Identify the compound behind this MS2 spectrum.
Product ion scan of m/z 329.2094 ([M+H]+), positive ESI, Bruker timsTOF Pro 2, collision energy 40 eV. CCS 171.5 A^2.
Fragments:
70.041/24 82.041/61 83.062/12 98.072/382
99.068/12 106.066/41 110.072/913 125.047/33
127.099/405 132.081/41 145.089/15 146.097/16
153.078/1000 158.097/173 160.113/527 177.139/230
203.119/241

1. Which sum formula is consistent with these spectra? C17H24N6O
2. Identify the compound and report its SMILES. n1cn(CC)c(CNC(=O)NCC2CCN(c3ccccc3)C2)n1
